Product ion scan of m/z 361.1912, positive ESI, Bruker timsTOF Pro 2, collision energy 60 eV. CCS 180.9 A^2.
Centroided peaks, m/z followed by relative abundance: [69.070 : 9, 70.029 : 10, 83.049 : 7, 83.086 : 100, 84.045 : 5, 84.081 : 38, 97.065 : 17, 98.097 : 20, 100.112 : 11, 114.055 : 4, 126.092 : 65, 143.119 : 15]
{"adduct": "[M+H]+", "formula": "C15H28N4O4S", "smiles": "CC1CCN(C(=O)N2CCN(S(=O)(=O)N3CCOCC3)CC2)CC1"}
